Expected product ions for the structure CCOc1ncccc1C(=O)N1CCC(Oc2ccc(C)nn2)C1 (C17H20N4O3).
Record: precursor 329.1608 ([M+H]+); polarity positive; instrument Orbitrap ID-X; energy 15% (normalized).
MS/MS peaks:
# Tall
150.0548 191.0815
# Medium
70.0649 139.0865 140.0341 163.0866 219.1132 329.1612
# Short
111.0551 122.0239
